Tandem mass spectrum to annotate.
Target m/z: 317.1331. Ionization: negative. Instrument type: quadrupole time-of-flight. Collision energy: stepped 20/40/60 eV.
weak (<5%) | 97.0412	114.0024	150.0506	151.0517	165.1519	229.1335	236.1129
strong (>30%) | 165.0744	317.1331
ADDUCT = [M-H]-
FORMULA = C17H22N2O2S
SMILES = Cc1cc(NC(=O)C(C)Sc2c(C)c(C)cc(C)c2C)on1
